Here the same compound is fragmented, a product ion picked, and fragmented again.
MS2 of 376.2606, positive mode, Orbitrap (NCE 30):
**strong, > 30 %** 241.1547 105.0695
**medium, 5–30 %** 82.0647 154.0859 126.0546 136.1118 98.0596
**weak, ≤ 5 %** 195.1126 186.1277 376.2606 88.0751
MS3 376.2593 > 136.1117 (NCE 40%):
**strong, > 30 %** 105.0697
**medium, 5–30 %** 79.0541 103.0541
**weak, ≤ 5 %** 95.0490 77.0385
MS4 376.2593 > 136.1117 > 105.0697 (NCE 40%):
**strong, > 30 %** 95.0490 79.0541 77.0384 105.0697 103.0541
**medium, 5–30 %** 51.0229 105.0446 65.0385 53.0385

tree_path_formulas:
C21H34N3O3+ -(C12H20N2O3)-> C9H14N+ -(CH5N)-> C8H9+
Precursor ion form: [M+H]+
Give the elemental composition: C21H33N3O3
2D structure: c1(CN(C)C(=O)NCC2(N3CCOCC3)CC(OCC)C2)cccc(C)c1
